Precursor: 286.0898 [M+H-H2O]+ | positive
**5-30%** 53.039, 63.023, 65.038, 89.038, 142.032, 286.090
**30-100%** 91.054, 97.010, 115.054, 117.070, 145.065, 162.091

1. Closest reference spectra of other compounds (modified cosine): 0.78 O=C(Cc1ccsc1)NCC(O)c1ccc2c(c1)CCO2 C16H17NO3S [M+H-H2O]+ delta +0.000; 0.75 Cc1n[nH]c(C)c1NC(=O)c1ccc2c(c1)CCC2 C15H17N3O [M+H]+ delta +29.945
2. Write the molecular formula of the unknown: C16H17NO3S
3. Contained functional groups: amide, alcohol, benzene ring, thiophene
4. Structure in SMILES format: O=C(Cc1cccs1)NCC1(O)CCOc2ccccc21
5. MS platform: Orbitrap ID-X, MSn scans merged into one pseudo-MS2
6. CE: merged NCE 20/30/40/60
